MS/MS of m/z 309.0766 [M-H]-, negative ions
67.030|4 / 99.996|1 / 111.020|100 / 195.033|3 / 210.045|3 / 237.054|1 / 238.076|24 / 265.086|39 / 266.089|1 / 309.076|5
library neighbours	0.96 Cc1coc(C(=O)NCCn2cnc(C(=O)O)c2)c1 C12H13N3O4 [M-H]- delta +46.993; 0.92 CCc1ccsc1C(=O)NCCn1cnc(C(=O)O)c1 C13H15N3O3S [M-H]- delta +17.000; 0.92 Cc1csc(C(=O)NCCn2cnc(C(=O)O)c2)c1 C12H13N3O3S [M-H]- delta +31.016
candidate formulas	C13H15ClN4O3 (+2.0 ppm), C9H8F2N10O (-3.8 ppm), C22H14S (+7.3 ppm), C16H19FOS2 (-7.3 ppm); 64 CHNOPSFCl formulas within 10 ppm
formula	C13H15ClN4O3
fragments	265.086 C12H14ClN4O-, 111.020 C4H3N2O2-, 67.030 C3H3N2-
smiles	CCn1cc(Cl)cc1C(=O)NCCn1cnc(C(=O)O)c1
instrument	Bruker timsTOF Pro 2
collision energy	20 eV
ccs	172.7
